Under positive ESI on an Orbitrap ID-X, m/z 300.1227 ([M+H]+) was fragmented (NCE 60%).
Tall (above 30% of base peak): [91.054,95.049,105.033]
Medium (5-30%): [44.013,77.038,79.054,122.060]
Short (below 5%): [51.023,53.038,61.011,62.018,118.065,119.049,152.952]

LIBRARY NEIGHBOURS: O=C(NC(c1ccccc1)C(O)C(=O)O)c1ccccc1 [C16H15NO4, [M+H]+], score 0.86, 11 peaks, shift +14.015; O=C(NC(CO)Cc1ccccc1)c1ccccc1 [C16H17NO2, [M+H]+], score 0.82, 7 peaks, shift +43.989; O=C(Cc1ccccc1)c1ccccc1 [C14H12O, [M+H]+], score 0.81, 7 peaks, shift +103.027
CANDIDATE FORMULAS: C17H17NO4 (-1.1 ppm), C12H17F4NO3 (+3.2 ppm), C12H26ClNOS2 (+3.3 ppm), C10H23ClN3O3P (-3.8 ppm), C7H19Cl2N9 (+4.6 ppm); 19 CHNOPSFCl formulas within 5 ppm
FORMULA: C17H17NO4
CLASS: Benzene and substituted derivatives / Benzoic acids and derivatives
SMILES: COC(=O)C(O)C(NC(=O)c1ccccc1)c1ccccc1
